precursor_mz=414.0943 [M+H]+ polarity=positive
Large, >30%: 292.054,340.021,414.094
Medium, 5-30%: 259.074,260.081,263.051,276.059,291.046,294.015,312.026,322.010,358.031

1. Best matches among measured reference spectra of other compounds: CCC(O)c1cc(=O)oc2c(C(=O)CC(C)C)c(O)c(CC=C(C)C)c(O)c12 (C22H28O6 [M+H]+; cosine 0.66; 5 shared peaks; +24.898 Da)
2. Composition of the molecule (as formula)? C20H19N3O3S2
3. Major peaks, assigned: 358.031 C16H12N3O3S2+, 340.021 C16H10N3O2S2+, 322.010 C16H8N3OS2+, 312.026 C15H10N3OS2+, 294.015 C15H8N3S2+, 292.054 C16H10N3OS+, 276.059 C16H10N3S+
4. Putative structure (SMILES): CC(C)(C)S(=O)(=O)c1cc2c(Nc3ccc4scnc4c3)ccnc2cc1O
5. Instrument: Orbitrap ID-X, MSn scans merged into one pseudo-MS2
6. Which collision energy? merged NCE 20/30/40/60
